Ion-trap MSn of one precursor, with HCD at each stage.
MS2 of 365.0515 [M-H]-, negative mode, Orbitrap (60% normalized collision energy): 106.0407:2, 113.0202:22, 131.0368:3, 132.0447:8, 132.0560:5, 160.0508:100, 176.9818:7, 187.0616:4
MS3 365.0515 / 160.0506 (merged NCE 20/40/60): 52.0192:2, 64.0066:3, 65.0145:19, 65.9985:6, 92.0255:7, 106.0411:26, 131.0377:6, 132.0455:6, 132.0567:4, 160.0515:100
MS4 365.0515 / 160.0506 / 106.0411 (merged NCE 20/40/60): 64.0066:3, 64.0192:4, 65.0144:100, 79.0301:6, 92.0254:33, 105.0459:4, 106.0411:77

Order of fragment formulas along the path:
C15H11F2N4O3S-, minus C7H5F2NO2S gives C8H6N3O-, minus C3H2O gives C5H4N3-
FORMULA	C15H12F2N4O3S
NAME	7-[(3,5-difluorophenyl)sulfonyl]-5,6,7,8-tetrahydropyrazolo[1,5-a]pyrido[4,3-d]pyrimidin-9(1H)-one
SMILES	O=c1c2c(nc3cc[nH]n13)CCN(S(=O)(=O)c1cc(F)cc(F)c1)C2
